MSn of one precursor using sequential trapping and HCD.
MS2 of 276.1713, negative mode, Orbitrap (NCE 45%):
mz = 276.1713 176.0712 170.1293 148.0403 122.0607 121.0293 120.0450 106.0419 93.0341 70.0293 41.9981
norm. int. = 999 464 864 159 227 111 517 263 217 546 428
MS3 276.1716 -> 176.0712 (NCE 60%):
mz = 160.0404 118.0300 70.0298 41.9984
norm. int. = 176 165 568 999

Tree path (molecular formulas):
C15H22N3O2- -(C5H12N2)-> C10H10NO2-
adduct	[M-H]-
formula	C15H23N3O2
smiles	CC(C(=O)NCc1cccc(O)c1)N1CCN(C)CC1
